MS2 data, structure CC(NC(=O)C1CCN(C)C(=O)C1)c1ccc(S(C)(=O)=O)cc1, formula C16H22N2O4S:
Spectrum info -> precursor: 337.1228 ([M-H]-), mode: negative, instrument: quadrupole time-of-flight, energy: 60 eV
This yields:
**Dominant (30-100%)** 118.031; 120.046; 259.109
**Intermediate (5-30%)** 63.964; 78.986; 139.993; 155.017
**Minor (0-5%)** 96.009
